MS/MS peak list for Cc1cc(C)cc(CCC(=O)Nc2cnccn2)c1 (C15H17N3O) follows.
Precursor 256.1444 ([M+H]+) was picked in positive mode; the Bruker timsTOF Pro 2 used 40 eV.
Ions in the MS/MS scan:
peak_mz     norm. int.  Ion
79.029      8           C4H3N2+
91.054      5           C7H7+
96.056      100         C4H6N3+
105.070     5           C8H9+
119.086     37          C9H11+
131.086     4           C10H11+
133.102     18          C10H13+
Collision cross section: 160.3
